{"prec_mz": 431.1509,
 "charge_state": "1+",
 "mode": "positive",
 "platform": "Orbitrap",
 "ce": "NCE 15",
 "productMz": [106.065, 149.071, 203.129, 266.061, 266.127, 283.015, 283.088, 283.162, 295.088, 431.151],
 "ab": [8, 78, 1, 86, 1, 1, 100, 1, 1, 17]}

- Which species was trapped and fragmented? [M+H]+
- What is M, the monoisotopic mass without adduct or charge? 430.1441
- Molecular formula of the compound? C24H19FN4O3
- What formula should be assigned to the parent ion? C24H20FN4O3+
- Main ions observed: 283.088 C16H12FN2O2+, 266.061 C16H9FNO2+, 149.071 C8H9N2O+
- Rings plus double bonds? 17
- Identify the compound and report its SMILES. C(NC(=O)c1ccccc1-c1ncc(-c2ccc(F)cc2)o1)c1ccc(NC(N)=O)cc1
